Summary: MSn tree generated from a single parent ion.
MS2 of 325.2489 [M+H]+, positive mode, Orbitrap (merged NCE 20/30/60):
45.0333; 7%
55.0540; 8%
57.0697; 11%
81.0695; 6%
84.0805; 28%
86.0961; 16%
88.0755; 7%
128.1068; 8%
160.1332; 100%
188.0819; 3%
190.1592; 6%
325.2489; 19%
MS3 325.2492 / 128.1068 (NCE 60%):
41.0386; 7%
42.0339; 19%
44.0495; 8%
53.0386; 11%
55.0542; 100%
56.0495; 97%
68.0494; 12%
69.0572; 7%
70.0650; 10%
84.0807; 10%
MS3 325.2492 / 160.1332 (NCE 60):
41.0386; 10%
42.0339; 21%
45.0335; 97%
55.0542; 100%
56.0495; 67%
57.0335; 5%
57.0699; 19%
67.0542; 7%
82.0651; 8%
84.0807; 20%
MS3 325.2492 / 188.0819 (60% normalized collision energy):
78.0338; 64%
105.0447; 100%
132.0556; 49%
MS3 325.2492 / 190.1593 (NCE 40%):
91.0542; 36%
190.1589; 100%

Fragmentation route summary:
C18H33N2O3+, minus C11H19NO2 gives C7H14NO+
C18H33N2O3+, minus C10H15NO gives C8H18NO2+
What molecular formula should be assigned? C18H32N2O3
Report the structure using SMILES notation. COCC1CN(C(=O)NCC2(C3CCC3)CCC2)CC(C)(C)O1
